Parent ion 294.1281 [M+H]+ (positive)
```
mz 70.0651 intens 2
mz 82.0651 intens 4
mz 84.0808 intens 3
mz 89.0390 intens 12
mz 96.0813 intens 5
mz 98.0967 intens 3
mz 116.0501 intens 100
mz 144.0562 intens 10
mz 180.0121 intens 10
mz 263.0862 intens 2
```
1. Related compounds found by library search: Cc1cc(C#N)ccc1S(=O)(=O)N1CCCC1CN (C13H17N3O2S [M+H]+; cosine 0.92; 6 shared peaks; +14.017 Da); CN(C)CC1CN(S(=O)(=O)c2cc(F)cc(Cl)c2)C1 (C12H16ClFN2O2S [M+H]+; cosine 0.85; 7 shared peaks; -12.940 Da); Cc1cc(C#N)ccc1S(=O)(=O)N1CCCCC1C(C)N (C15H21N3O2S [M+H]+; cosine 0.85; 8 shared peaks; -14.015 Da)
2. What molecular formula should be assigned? C14H19N3O2S
3. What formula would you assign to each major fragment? 180.0121 C8H6NO2S+; 116.0501 C8H6N+; 96.0813 C6H10N+; 89.0390 C7H5+; 82.0651 C5H8N+
4. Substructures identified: secondary amine; nitrile; sulfonamide; benzene ring; pyrrolidine
5. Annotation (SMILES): C1(CNC)CCCN1S(=O)(=O)c1ccc(C#N)cc1C
6. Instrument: Bruker timsTOF Pro 2
7. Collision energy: 40 eV
